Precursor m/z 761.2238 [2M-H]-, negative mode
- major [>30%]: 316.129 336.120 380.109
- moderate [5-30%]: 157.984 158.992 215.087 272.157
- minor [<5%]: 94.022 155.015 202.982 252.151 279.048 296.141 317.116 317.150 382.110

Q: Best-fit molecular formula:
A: C17H20FN3O4S
Q: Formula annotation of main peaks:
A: 158.992 C6H4FO2S-
Q: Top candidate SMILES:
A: C(=O)(O)c1ccc(S(=O)(=O)Nc2cnn(CC(C)C)c2C2CC2)cc1F
Q: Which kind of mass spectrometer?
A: Bruker timsTOF Pro 2
Q: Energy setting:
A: 60 eV
Q: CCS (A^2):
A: 251.0
